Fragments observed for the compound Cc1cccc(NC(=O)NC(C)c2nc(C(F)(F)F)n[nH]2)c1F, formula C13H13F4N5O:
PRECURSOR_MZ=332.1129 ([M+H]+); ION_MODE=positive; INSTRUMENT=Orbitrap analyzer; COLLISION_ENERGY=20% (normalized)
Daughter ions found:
LARGE (30-100%): 181.070 [C5H8F3N4+]; 126.071 [C7H9FN+]
MEDIUM (5-30%): 182.054; 164.043 [C5H5F3N3+]; 44.049 [C2H6N+]
SMALL (0-5%): 207.049 [C6H6F3N4O+]
